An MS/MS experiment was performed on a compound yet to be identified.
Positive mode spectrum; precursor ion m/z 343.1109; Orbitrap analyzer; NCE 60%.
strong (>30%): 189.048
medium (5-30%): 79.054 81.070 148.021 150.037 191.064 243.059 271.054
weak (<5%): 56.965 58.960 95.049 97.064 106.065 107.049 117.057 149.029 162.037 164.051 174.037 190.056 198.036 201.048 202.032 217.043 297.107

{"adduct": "[M+H]+", "neutral_mass": "342.1038", "precursor_ion": "C18H19N2O3S+", "fragments": "271.054 C14H11N2O2S+, 191.064 C10H11N2S+, 189.048 C10H9N2S+, 81.070 C6H9+, 79.054 C6H7+", "formula": "C18H18N2O3S", "rdbe": "11", "groups": "carboxylic acid; amide; benzene ring; thiazole", "smiles": "Cc1nc(-c2ccc(NC(=O)C3CC=CCC3C(=O)O)cc2)cs1"}
